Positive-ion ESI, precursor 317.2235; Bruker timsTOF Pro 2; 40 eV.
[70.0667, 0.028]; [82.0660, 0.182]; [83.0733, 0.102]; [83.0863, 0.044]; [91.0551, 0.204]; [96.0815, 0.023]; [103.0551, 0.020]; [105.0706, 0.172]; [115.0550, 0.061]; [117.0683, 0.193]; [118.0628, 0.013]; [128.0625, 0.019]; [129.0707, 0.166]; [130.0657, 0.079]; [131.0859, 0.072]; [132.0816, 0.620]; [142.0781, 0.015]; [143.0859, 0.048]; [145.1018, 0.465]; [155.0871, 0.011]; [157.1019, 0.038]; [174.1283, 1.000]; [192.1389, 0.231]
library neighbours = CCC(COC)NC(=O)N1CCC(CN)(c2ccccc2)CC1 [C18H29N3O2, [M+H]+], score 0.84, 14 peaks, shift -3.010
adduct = [M+H]+
neutral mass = 316.2151
formula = C19H28N2O2
fragments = 192.1389 C12H18NO+; 174.1283 C12H16N+; 145.1018 C11H13+; 132.0816 C9H10N+; 129.0707 C10H9+; 105.0706 C8H9+; 91.0551 C7H7+; 82.0660 C5H8N+
smiles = O=C(NC1CCCCC1)N1CCC(CO)(c2ccccc2)CC1
